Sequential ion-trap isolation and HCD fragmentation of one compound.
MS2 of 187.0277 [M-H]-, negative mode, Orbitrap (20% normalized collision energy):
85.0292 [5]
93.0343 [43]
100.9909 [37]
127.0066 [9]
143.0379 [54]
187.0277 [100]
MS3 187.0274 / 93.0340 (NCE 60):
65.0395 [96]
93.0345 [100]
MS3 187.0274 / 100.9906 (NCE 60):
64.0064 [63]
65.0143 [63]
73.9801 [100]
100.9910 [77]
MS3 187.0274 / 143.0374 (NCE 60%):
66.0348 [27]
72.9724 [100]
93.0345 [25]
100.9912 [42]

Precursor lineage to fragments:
C7H8ClN2O2-, minus C4H6O2 gives C3H2ClN2-
C7H8ClN2O2-, minus CO2 gives C6H8ClN2-
- Elemental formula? C7H9ClN2O2
- Which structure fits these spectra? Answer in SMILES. c1c(Cl)cnn1C(C)(C)C(=O)O
